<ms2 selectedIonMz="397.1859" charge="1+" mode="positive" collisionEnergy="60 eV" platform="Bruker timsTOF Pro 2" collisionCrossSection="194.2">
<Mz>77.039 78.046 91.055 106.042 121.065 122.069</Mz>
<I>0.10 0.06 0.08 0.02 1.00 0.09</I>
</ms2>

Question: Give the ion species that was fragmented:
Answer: [M+H]+
Question: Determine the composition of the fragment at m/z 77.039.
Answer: C6H5+
Question: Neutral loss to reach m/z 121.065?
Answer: C11H15F3N4O
Question: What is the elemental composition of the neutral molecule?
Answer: C19H23F3N4O2
Question: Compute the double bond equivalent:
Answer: 9
Question: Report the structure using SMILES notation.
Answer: COc1ccc(Cn2ccc(NC(=O)N3CCC(C(F)(F)F)C3(C)C)n2)cc1
